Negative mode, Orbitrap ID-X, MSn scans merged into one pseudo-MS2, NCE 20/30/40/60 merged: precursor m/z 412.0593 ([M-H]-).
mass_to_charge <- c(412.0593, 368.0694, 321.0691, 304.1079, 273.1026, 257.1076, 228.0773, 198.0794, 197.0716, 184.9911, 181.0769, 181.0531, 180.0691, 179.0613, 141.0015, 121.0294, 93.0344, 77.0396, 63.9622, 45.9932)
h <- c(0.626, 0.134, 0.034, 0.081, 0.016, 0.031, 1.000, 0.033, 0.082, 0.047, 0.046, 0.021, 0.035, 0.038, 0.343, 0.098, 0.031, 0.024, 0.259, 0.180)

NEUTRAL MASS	413.0682
FORMULA	C19H15N3O6S
FRAGMENTS	228.0773 C12H10N3O2-, 141.0015 C6H5O2S-, 63.9622 O2S-
RDBE	14
SMILES	Cc1cc([N+](=O)[O-])c(NS(=O)(=O)c2cccc(C(=O)O)c2)cc1-c1cccnc1
NAME	Alofanib
